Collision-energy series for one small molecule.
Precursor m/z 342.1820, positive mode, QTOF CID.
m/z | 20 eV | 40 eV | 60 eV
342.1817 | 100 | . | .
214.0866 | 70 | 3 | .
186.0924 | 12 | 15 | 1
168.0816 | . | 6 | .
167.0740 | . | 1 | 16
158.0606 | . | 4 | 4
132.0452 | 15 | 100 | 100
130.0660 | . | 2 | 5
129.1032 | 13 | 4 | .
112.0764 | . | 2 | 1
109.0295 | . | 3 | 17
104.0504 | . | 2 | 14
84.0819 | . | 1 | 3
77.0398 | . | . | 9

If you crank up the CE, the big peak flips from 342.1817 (C19H24N3O3+) to 132.0452 (C8H6NO+).
Adduct: [M+H]+
Formula: C19H23N3O3
Smiles: Cc1ccoc1C(=O)Nc1ccccc1CN1CCCC(C(N)=O)C1
